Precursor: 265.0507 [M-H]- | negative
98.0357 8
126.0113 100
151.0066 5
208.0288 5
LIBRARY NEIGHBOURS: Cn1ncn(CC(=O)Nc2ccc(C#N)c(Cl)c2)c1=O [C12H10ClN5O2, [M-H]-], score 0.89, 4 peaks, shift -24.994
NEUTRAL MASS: 266.0571
CANDIDATE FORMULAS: C8H11F5O4 (+0.9 ppm), C11H11ClN4O2 (+3.5 ppm), C9H12F6S (+6.0 ppm), C5H11F4N4O2P (+9.0 ppm); 38 CHNOPSFCl formulas within 10 ppm
FORMULA: C11H11ClN4O2
RDBE: 8
GROUPS: amide; benzene ring; aryl chloride
SMILES: Cn1ncn(CC(=O)Nc2cccc(Cl)c2)c1=O
NAME: N-(3-chlorophenyl)-2-(1-methyl-5-oxo-4,5-dihydro-1H-1,2,4-triazol-4-yl)acetamide
INSTRUMENT: Bruker timsTOF Pro 2
COLLISION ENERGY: 40 eV
CCS: 159.8
